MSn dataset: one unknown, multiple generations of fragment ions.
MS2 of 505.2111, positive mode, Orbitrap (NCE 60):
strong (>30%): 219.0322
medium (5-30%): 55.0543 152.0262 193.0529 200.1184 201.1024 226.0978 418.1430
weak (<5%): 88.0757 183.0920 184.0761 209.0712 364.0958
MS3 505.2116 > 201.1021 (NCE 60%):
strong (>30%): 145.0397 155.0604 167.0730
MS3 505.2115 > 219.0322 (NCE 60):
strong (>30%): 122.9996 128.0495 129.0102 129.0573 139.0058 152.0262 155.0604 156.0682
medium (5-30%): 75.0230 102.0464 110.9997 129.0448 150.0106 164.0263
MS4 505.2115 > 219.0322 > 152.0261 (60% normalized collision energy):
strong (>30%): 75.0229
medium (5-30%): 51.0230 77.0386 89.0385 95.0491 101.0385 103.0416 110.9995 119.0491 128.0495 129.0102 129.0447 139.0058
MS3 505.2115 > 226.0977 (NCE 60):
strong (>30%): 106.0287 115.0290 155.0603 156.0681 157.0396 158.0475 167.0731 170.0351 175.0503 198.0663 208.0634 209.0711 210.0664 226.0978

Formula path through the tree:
C27H30ClN6O2+ -(C16H22N4O)-> C11H8ClN2O+
C27H30ClN6O2+ -(C14H18ClN3O)-> C13H12N3O+
{"adduct": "[M+H]+", "formula": "C27H29ClN6O2", "class": "Anilides", "smiles": "Cc1c(C(=O)Nc2ccc(N3CCC(N4CCOCC4)CC3)c(C#N)c2)cnn1-c1ccc(Cl)cc1"}
